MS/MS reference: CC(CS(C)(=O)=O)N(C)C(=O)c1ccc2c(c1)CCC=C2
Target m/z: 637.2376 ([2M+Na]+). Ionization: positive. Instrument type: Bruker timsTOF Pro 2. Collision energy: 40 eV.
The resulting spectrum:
big peaks:
330.1142
mid-size peaks:
228.1373
